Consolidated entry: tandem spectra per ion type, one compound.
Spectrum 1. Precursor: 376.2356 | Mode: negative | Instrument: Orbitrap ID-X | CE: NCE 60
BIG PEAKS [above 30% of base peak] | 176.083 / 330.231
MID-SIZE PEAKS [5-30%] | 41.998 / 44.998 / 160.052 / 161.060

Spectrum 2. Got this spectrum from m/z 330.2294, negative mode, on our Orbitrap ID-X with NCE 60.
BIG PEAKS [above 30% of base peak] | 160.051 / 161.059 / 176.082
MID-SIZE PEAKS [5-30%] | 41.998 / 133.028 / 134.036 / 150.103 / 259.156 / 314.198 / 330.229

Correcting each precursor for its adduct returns 331.2374 from 376.2356 as [M+HCOO]-; 331.2367 from 330.2294 as [M-H]-.
1. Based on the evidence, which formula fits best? C18H29N5O
2. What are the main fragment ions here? from the [M+HCOO]- precursor, 330.231 C18H28N5O-; 176.083 C9H10N3O-; 160.052 C8H6N3O-; 41.998 CNO-
3. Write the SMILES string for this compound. CC(C)(C)c1ncc(NC(=O)N2CCCC(N3CCCC3)C2)cn1
